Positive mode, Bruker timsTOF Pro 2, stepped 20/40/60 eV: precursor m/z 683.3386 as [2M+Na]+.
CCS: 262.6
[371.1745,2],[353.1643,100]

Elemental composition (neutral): C19H23FN2O2
